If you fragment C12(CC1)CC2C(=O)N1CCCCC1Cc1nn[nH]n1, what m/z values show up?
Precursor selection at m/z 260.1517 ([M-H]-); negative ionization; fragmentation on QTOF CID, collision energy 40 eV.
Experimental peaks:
# +, ≤ 5 %
81.034, 107.046, 107.048, 108.047, 121.065, 147.054, 158.064, 158.071, 162.102, 192.112, 198.104, 260.157
# ++, 5–30 %
93.034, 94.068, 95.051, 119.048, 130.065
# +++, > 30 %
166.111
